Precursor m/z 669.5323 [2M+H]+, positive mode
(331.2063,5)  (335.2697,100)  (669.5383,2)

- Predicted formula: C20H34N2O2
- Which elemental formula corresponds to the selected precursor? C40H69N4O4+
- Key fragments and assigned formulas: 335.2697 C20H35N2O2+
- Instrument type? Bruker timsTOF Pro 2
- CE: 20 eV
- Collision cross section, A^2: 270.0
